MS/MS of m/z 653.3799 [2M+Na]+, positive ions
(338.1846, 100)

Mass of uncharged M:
315.1947
Which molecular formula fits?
C18H25N3O2
MS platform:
Bruker timsTOF Pro 2
CE:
60 eV
Collision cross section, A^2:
253.2
